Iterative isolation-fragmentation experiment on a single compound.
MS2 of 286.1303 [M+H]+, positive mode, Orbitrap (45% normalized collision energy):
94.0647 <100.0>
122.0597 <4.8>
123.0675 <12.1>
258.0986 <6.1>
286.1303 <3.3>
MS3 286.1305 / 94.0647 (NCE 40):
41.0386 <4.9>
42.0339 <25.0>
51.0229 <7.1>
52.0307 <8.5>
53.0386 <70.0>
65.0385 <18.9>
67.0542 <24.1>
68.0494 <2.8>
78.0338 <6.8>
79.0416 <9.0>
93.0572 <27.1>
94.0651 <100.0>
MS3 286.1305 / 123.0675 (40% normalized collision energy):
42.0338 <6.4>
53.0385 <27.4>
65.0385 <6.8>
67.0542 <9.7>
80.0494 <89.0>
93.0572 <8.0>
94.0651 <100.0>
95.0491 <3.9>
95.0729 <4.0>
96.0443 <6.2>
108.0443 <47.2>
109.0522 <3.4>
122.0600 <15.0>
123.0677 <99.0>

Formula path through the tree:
C14H16N5O2+, minus C8H8N4O2 gives C6H8N+
C14H16N5O2+, minus C9H9NO2 gives C5H7N4+
FORMULA: C14H15N5O2
SMILES: CCn1ncc2ncn(Cc3ccn(C)c(=O)c3)c(=O)c21
